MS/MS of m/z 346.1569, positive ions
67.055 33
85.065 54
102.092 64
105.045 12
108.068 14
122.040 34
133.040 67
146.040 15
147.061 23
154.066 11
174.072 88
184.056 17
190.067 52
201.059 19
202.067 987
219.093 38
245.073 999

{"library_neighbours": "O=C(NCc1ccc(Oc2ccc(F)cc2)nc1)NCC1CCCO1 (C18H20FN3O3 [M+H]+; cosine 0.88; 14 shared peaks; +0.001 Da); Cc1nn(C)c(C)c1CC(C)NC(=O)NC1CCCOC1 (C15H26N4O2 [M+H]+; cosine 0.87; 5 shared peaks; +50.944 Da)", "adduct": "[M+H]+", "formula": "C18H20FN3O3", "fragments": "245.073 C13H10FN2O2+; 202.067 C12H9FNO+; 174.072 C11H9FN+; 102.092 C5H12NO+; 85.065 C5H9O+", "smiles": "O=C(NCc1ccc(Oc2ccc(F)cc2)nc1)NCC1CCOC1", "instrument": "Bruker timsTOF Pro 2", "collision_energy": "40 eV", "ccs": "180.7"}
